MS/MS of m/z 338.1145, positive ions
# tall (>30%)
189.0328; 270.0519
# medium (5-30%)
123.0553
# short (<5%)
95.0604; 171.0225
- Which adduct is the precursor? [M+H]+
- Uncharged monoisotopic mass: 337.1072
- Proposed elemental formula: C13H18F3N3O2S
- Assign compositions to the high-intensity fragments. 270.0519 C8H11F3N3O2S+
- RDBE: 5
- What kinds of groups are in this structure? sulfonamide; imidazole; trifluoromethyl
- Assigned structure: c12ncc(S(=O)(=O)N(CC(F)(F)F)C3CCCC3)n1CCC2
- Which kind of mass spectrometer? Orbitrap ID-X
- CE: NCE 30%
